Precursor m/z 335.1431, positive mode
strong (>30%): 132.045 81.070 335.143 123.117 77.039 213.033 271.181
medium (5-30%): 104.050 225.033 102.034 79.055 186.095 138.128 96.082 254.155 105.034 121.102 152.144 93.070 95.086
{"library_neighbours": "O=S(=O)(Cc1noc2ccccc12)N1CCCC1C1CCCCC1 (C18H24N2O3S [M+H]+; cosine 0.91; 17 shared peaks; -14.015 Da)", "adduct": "[M+H]+", "formula": "C17H22N2O3S", "smiles": "C1CCCC1C1CCCN1S(=O)(=O)Cc1noc2ccccc12", "instrument": "Bruker timsTOF Pro 2", "collision_energy": "20/40/60 eV combined", "ccs": "172.5"}
